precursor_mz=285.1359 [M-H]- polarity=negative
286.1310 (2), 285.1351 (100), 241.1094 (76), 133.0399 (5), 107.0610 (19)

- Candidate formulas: C15H18N4O2 (+0.7 ppm), C10H21F3N4S (-2.5 ppm), C14H22O6 (+5.4 ppm), C14H23ClN2O2 (-5.7 ppm); 24 CHNOPSFCl formulas within 10 ppm
- What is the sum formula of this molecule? C15H18N4O2
- Main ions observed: 241.1094 C13H13N4O-; 133.0399 C7H5N2O-; 107.0610 C6H7N2-
- Total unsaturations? 9
- Which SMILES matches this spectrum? CC1Cc2c(C(=O)NCc3ccccn3)n[nH]c2C(C)O1
- What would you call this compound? rac-(5R,7S)-5,7-dimethyl-N-[(pyridin-2-yl)methyl]-1H,4H,5H,7H-pyrano[3,4-c]pyrazole-3-carboxamide
- Instrument: Bruker timsTOF Pro 2
- Which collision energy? stepped 20/40/60 eV
- CCS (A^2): 185.9
